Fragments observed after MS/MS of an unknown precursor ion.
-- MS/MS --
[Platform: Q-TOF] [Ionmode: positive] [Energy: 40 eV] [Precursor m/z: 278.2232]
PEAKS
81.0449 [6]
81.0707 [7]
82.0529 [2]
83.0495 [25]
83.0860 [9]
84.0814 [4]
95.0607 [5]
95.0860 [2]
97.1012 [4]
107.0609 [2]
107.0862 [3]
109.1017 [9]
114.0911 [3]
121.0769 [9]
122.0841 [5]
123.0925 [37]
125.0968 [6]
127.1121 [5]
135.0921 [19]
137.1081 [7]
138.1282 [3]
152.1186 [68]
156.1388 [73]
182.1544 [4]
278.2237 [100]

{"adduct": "[M+H]+", "neutral_mass": "277.2154", "precursor_ion": "C16H28N3O+", "fragments": "156.1388 C9H18NO+, 152.1186 C8H14N3+, 135.0921 C8H11N2+, 123.0925 C7H11N2+, 121.0769 C7H9N2+, 109.1017 C8H13+, 83.0860 C6H11+, 83.0495 C5H7O+", "formula": "C16H27N3O", "rdbe": "5", "groups": "secondary amine, imidazole", "smiles": "CC(CC1CCOCC1)NCC1CCc2nccn2C1"}
